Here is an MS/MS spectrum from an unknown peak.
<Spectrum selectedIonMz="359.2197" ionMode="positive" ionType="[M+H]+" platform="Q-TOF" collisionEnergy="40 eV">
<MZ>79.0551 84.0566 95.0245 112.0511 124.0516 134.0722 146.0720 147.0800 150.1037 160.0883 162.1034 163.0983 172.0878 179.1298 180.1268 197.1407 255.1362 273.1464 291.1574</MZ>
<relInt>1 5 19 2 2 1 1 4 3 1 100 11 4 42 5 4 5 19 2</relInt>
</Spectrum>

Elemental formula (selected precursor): C18H27N6O2+
List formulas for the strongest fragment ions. 273.1464 C13H17N6O+, 255.1362 C13H15N6+, 179.1298 C9H15N4+, 172.0878 C10H10N3+, 163.0983 C8H11N4+, 162.1034 C9H12N3+, 95.0245 C4H3N2O+, 84.0566 C3H6N3+
The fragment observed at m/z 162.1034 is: C9H12N3+
Formula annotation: C18H26N6O2
Rings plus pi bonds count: 9
Give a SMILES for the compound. Cn1cnnc1C1CC(O)C(CNC(=O)c2ccnn2C2CCCC2)C1
